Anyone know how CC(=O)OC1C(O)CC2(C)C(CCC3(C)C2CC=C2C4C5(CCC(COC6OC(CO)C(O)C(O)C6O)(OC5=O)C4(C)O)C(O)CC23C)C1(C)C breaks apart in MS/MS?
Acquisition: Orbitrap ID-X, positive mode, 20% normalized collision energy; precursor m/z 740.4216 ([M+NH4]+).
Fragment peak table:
30-100%: 465.3004,447.2899,187.1482,217.1589,483.3109,205.1589,253.1434,199.1484,419.2963,177.0550,429.2792. 5-30%: 437.3048,435.2898,543.3340,261.1490,107.0488,407.2584,201.1640,453.3008,203.1427.
